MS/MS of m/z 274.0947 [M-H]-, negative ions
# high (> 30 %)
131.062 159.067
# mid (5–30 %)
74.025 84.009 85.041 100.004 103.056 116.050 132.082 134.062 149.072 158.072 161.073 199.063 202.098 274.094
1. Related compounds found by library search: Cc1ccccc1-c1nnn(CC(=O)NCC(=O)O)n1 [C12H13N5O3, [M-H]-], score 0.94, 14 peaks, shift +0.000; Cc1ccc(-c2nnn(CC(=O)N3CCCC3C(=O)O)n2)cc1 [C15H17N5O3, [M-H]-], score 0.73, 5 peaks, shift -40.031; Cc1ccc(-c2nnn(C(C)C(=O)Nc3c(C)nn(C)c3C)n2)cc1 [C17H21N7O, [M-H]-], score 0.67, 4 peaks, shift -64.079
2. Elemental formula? C12H13N5O3
3. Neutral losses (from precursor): C2H5NO2 (glycine) to 199.063
4. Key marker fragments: 74.025 = glycinate
5. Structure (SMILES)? Cc1ccc(-c2nnn(CC(=O)NCC(=O)O)n2)cc1
6. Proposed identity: 2-{2-[5-(4-methylphenyl)-2H-1,2,3,4-tetrazol-2-yl]acetamido}acetic acid
7. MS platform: Bruker timsTOF Pro 2
8. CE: 20/40/60 eV combined
9. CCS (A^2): 172.1
